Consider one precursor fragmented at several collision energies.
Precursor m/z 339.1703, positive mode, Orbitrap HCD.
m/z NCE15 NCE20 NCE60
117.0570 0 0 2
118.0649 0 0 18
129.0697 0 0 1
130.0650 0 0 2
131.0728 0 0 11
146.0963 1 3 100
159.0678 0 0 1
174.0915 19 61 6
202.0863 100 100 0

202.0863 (C12H12NO2+) is most intense at low collision energy but is overtaken by 146.0963 (C10H12N+) at high collision energy.
Selected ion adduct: [M+H]+. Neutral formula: C20H22N2O3. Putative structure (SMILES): O=C(CN1C(=O)CCCc2ccccc21)NCCOc1ccccc1.
